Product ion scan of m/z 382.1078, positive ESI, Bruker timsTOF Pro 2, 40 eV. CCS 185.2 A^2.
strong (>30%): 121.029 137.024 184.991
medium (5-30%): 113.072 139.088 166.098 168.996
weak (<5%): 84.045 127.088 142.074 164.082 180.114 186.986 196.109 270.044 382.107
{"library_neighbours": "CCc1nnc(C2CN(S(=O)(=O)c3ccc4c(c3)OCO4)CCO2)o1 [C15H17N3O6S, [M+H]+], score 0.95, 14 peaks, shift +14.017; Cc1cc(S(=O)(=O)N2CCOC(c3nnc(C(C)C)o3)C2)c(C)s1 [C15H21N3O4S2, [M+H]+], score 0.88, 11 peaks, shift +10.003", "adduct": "[M+H]+", "neutral_mass": "381.0995", "candidate_formulas": "C13H21Cl2F4N3O (+1.9 ppm), C16H19N3O6S (+2.8 ppm), C9H22ClFN5O6P (+6.6 ppm), C24H16ClN3 (-7.2 ppm); 142 CHNOPSFCl formulas within 10 ppm", "formula": "C16H19N3O6S", "smiles": "CC(C)c1nnc(C2CN(S(=O)(=O)c3ccc4c(c3)OCO4)CCO2)o1"}
